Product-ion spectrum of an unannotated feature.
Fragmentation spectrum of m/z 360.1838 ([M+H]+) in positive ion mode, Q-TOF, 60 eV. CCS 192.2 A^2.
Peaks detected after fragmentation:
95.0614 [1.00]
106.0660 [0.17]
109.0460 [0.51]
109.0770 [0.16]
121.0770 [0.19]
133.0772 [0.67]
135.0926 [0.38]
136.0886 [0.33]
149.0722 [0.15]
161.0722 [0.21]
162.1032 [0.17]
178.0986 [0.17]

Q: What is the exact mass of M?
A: 359.1758
Q: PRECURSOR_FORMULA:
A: C18H23FN5O2+
Q: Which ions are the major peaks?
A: 109.0460 C7H6F+
Q: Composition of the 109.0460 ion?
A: C7H6F+
Q: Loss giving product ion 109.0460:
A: C11H17N5O2
Q: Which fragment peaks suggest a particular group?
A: 109.0460 = fluorobenzyl
Q: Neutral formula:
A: C18H22FN5O2
Q: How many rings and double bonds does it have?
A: 10
Q: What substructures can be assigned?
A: amide; tertiary amine; benzene ring; pyrrolidine; pyrazole; aryl fluoride
Q: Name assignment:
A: (3R,4S)-1-({[(2-fluorophenyl)methyl]carbamoyl}methyl)-4-(1-methyl-1H-pyrazol-4-yl)pyrrolidine-3-carboxamide
Q: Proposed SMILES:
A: Cn1cc(C2CN(CC(=O)NCc3ccccc3F)CC2C(N)=O)cn1
